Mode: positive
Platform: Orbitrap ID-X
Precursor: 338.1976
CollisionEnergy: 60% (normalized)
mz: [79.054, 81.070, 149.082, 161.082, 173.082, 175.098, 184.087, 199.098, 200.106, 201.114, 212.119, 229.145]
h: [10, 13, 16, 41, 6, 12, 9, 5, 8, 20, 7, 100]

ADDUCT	[M+H]+
NEUTRAL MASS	337.1903
PRECURSOR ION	C19H24N5O+
FRAGMENTS	229.145 C13H17N4+, 201.114 C11H13N4+, 161.082 C8H9N4+
FORMULA	C19H23N5O
SMILES	Cc1cc2c(N3CCC(COc4ccncc4C)CC3)nccn2n1
NAME	3-methyl-4-[(1-{2-methylpyrazolo[1,5-a]pyrazin-4-yl}piperidin-4-yl)methoxy]pyridine
